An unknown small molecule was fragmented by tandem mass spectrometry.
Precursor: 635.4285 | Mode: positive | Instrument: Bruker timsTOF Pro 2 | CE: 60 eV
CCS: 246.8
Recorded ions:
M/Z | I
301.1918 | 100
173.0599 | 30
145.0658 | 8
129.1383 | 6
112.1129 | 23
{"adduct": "[2M+H]+", "formula": "C18H27N3O2", "smiles": "COc1cccc2c1CCC2(N)C(=O)NCCC1CCNCC1", "name": "1-amino-4-methoxy-N-[2-(piperidin-4-yl)ethyl]-2,3-dihydro-1H-indene-1-carboxamide"}
